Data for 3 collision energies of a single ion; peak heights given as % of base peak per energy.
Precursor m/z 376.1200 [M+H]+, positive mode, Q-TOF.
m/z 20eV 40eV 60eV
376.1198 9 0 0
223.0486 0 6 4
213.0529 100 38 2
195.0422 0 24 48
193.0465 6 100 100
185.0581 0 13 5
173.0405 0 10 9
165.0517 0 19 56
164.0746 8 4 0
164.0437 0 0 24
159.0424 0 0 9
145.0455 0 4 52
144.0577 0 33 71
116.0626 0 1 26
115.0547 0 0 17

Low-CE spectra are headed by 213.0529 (C11H8F3O+); high-CE spectra are headed by 193.0465 (C11H7F2O+).
FORMULA: C17H20F3NO3S
SMILES: CCN(C(=O)C1CC1c1ccccc1C(F)(F)F)C1CCS(=O)(=O)C1
